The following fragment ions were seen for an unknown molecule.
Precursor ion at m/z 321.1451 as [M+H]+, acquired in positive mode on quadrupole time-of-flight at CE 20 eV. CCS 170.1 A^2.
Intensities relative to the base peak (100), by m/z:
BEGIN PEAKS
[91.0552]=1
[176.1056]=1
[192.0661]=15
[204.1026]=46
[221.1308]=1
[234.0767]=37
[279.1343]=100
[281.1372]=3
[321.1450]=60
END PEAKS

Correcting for [M+H]+, the parent compound comes out at 321.1451 - 1.0073 = 320.1378 Da.
For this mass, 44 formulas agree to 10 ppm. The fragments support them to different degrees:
C9H20N8O3S -0.3 ppm, 100%
C16H20N2O5 +1.9 ppm, 100%
C9H17FN8O4 +6.7 ppm, 100%
C7H19F3N8OS +7.4 ppm, 100%
C15H21N4O2P -7.5 ppm, 99%
Fragment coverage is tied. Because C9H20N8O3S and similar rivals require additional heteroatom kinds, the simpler C16H20N2O5 is chosen (+1.9 ppm; RDBE 8).
Major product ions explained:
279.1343 C14H19N2O4+, loss of ketene (C2H2O)
234.0767 C12H12NO4+, loss of morpholine (C4H9NO)
204.1026 C12H14NO2+, loss of C4H7NO3
192.0661 C10H10NO3+, loss of C6H11NO2
Annotated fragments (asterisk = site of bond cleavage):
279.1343 *OCC(=O)NCc1ccc(C(=O)N2CCOCC2)cc1
234.0767 *C(=O)c1ccc(CNC(=O)COC(C)=O)cc1
204.1026 *Cc1ccc(C(=O)N2CCOCC2)cc1
With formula C16H20N2O5, the structure that explains the spectrum is CC(=O)OCC(=O)NCc1ccc(C(=O)N2CCOCC2)cc1.
